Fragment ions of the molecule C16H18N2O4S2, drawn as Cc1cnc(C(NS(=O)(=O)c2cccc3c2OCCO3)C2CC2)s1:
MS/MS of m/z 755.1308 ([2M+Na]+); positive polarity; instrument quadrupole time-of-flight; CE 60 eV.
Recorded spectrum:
- S, > 30 %: 152.0537 [C8H10NS+], 290.0455 [C12H13NNaO4S+], 389.0601 [C16H18N2NaO4S2+]
- M, 5–30 %: 150.0382 [C8H8NS+]
- W, ≤ 5 %: 154.0498
CCS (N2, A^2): 261.3
